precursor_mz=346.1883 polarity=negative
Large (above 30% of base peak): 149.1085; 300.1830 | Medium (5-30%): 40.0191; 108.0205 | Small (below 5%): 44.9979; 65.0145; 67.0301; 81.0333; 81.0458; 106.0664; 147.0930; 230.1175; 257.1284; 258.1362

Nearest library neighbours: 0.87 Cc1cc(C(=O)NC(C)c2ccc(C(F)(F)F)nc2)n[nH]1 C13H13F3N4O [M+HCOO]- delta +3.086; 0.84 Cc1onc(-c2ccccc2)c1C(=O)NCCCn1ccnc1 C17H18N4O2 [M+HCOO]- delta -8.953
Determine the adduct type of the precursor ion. [M+HCOO]-
Determine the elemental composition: C16H23N5O
Key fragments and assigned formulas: 300.1830 C16H22N5O-, 149.1085 C9H13N2-, 108.0205 C4H2N3O-, 81.0458 C4H5N2-, 65.0145 C3HN2-
Which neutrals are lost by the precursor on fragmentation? CH2O2 (formic acid from the adduct) to 300.1830
Groups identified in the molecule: amide; pyrazole
Resolved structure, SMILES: CC(C)n1cc(NC(=O)c2cc(C3CCCCC3)[nH]n2)cn1
Which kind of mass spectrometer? Orbitrap ID-X, MSn scans merged into one pseudo-MS2
Collision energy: stepped or merged NCE 15/20/40/60
